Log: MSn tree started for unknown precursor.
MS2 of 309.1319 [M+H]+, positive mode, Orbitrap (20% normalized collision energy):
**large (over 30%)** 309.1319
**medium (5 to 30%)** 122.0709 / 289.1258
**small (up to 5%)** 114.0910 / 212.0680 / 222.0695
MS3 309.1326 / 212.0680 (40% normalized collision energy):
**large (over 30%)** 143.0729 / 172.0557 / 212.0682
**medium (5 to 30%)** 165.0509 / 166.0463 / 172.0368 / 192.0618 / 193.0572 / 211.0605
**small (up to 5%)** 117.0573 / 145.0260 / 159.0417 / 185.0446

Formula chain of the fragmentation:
C15H16F3N4+, minus C4H7N3 gives C11H9F3N+
formula	C15H15F3N4
name	2-{4-[3-(trifluoromethyl)phenyl]piperazin-1-yl}pyrazine
smiles	c1(C(F)(F)F)cccc(N2CCN(c3cnccn3)CC2)c1
